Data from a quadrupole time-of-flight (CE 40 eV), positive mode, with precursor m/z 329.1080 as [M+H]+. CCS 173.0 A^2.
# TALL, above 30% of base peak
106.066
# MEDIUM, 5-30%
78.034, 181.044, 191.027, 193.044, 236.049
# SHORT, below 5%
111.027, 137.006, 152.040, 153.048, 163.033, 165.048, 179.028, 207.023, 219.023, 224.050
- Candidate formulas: C11H11F3N8O (-0.2 ppm), C16H16N4O2S (+4.0 ppm), C9H16F3N6O2P (-5.2 ppm), C11H17ClN8S (+6.7 ppm); 73 CHNOPSFCl formulas within 10 ppm
- Composition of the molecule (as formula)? C16H16N4O2S
- Which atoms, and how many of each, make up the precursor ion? C16H17N4O2S+
- Annotate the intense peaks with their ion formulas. 236.049 C10H10N3O2S+; 224.050 C9H10N3O2S+; 193.044 C9H9N2OS+; 191.027 C9H7N2OS+; 181.044 C8H9N2OS+; 179.028 C8H7N2OS+; 106.066 C7H8N+; 78.034 C5H4N+
- Functional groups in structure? amide, pyridine, furan, thiazole
- So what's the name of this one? 5-methyl-4-(2-{[2-(pyridin-2-yl)ethyl]amino}-1,3-thiazol-4-yl)furan-2-carboxamide
- Deduced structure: Cc1oc(C(N)=O)cc1-c1csc(NCCc2ccccn2)n1
